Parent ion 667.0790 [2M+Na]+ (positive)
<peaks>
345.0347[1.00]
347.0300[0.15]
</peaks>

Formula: C14H14N2O3S2
Instrument: Bruker timsTOF Pro 2
Collision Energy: 20 eV
Ccs: 234.5
